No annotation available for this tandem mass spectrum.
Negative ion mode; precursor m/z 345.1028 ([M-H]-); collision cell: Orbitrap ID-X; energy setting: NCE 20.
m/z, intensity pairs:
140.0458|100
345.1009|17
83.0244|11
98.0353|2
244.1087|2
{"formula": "C16H18N4O3S", "smiles": "CC(=O)NC1=NN(C(C)=O)C2(S1)C(=O)N(C)c1c(C)cc(C)cc12"}
